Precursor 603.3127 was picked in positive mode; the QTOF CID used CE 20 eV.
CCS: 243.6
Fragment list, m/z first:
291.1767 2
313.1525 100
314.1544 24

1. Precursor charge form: [2M+Na]+
2. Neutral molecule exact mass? 290.1630
3. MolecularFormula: C16H22N2O3
4. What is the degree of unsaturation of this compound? 7
